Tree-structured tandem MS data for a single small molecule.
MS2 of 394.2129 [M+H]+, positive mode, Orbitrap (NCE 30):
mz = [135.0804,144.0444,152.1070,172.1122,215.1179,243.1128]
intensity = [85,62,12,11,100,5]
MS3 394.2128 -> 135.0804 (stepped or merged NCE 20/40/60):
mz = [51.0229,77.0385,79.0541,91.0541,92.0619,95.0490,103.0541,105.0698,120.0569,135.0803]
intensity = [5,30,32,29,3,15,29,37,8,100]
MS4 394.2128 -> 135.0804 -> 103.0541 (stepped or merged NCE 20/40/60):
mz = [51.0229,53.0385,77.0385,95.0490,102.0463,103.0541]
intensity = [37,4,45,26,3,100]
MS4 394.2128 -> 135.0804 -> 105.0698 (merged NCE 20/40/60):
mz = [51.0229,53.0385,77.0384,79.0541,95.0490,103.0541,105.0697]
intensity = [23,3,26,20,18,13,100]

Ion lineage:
C23H28N3O3+ -(C14H17N3O2)-> C9H11O+ -(CH4O)-> C8H7+
C23H28N3O3+ -(C14H17N3O2)-> C9H11O+ -(CH2O)-> C8H9+
{"formula": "C23H27N3O3", "smiles": "COc1ccc(CCNC(=O)C(NC(=O)c2cc3ccccc3[nH]2)C(C)C)cc1", "name": "EiM08-08651"}
